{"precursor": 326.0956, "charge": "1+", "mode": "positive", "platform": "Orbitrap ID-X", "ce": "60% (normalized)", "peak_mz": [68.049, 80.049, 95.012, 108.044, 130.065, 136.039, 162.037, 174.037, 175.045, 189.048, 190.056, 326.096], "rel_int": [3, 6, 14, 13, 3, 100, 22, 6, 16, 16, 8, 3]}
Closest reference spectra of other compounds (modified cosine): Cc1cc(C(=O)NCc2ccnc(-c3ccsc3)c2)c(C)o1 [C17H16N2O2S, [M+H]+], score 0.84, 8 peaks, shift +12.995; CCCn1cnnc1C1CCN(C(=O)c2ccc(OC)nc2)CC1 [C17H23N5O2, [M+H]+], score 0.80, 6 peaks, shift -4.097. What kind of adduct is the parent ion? [M+H]+. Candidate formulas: C7H19ClF2N5O3P (+0.3 ppm), C17H15N3O2S (-0.5 ppm), C11H17ClF5NO2 (+4.7 ppm), C18H16NO3P (+4.7 ppm); 33 CHNOPSFCl formulas within 5 ppm. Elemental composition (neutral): C17H15N3O2S. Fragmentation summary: 189.048 C10H9N2S+; 175.045 C10H9NS+; 162.037 C9H8NS+; 136.039 C7H6NO2+; 108.044 C6H6NO+. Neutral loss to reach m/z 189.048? C7H7NO2. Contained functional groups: amide; methoxy; pyridine; thiophene. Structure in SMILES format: COc1ccc(C(=O)NCc2ccnc(-c3cccs3)c2)cn1.
